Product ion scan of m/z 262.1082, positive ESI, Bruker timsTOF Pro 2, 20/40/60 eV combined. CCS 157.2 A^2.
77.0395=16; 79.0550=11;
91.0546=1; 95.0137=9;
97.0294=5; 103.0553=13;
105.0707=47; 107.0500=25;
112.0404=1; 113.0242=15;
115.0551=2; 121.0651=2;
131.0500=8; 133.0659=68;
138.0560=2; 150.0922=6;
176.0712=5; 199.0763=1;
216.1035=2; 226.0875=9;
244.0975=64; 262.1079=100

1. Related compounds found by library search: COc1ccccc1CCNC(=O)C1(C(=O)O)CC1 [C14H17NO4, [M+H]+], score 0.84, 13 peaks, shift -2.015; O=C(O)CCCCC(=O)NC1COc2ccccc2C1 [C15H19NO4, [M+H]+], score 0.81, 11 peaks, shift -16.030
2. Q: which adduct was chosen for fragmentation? [M+H]+
3. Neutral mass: 261.1001
4. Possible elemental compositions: C7H15N7O2S (+0.5 ppm), C14H15NO4 (+3.1 ppm), C9H16ClN5O2 (+6.4 ppm), C5H14F3N7S (+9.9 ppm); 19 CHNOPSFCl formulas within 10 ppm
5. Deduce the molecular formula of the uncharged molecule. C14H15NO4
6. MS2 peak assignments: 244.0975 C14H14NO3+, 133.0659 C9H9O+, 107.0500 C7H7O+, 105.0707 C8H9+, 77.0395 C6H5+
7. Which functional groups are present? carboxylic acid; amide; benzene ring
8. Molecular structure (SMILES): O=C(O)C1(C(=O)NC2COc3ccccc3C2)CC1
9. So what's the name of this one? 1-[(3,4-dihydro-2H-1-benzopyran-3-yl)carbamoyl]cyclopropane-1-carboxylic acid
